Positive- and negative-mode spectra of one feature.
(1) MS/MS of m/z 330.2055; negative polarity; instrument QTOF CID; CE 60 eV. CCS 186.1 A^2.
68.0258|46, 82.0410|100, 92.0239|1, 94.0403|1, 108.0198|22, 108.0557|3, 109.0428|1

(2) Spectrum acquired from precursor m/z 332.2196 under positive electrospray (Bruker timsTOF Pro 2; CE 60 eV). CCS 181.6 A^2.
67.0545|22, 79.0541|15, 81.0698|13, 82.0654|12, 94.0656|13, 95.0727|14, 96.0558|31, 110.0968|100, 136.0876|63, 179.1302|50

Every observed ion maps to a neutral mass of 331.2128 from 330.2055 as [M-H]-; 331.2123 from 332.2196 as [M+H]+.
- What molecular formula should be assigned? C16H25N7O
- Assign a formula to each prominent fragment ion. from the [M+H]+ precursor, 179.1302 C9H15N4+, 136.0876 C7H10N3+, 110.0968 C7H12N+, 96.0558 C4H6N3+, 67.0545 C5H7+
- Identify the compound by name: N-[1-(propan-2-yl)-1H-pyrazol-5-yl]-2-{3-[(1H-1,2,4-triazol-1-yl)methyl]piperidin-1-yl}acetamide
- What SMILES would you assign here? CC(C)n1nccc1NC(=O)CN1CCCC(Cn2cncn2)C1
